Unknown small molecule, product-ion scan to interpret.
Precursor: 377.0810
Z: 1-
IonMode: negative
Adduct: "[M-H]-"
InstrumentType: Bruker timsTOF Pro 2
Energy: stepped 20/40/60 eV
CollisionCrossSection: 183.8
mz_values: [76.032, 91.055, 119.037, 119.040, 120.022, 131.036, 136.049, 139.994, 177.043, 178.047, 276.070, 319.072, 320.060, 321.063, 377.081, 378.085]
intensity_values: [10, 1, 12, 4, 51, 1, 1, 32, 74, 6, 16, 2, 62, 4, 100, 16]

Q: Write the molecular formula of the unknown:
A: C17H18N2O6S
Q: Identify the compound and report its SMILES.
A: COc1ccccc1N(C)S(=O)(=O)c1ccc(C(=O)OCC(N)=O)cc1
